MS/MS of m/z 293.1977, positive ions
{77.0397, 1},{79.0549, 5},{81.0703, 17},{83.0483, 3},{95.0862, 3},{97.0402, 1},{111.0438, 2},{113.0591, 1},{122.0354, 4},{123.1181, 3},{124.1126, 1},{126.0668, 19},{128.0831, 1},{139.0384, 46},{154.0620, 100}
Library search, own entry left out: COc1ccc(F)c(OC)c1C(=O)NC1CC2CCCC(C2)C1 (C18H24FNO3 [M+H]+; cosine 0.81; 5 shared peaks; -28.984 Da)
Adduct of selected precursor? [M+H]+
Monoisotopic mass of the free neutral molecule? 292.1899
Candidate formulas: C15H24N4O2 (+1.7 ppm), C14H29ClN2O2 (-4.6 ppm), C10H25ClN8 (+4.6 ppm), C12H28N4O2S (-9.8 ppm); 10 CHNOPSFCl formulas within 10 ppm
What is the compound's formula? C15H24N4O2
Elemental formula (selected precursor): C15H25N4O2+
Deduced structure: N(C(=O)N1CC2(CCC2)C1C(C)C)c1cn(C)nc1OC
Instrument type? Bruker timsTOF Pro 2
Energy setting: 40 eV
CCS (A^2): 172.6
